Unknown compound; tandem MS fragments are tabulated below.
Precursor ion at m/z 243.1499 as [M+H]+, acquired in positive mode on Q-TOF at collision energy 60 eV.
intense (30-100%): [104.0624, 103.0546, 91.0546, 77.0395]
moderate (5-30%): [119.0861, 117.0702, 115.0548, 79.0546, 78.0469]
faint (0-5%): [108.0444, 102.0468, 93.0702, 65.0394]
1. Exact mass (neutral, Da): 242.1419
2. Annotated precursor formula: C15H19N2O+
3. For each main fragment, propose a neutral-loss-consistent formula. 104.0624 C8H8+, 103.0546 C8H7+, 91.0546 C7H7+, 78.0469 C6H6+, 77.0395 C6H5+
4. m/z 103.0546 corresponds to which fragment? C8H7+
5. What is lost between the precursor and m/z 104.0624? C7H11N2O
6. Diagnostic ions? 91.0546 = benzyl/tropylium; 77.0395 = phenyl
7. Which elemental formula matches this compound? C15H18N2O
8. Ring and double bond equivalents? 8
9. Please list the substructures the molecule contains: alcohol, aniline nitrogen, benzene ring, pyridine
10. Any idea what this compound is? (6-{[(4-ethylphenyl)methyl]amino}pyridin-3-yl)methanol
11. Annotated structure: CCc1ccc(CNc2ccc(CO)cn2)cc1
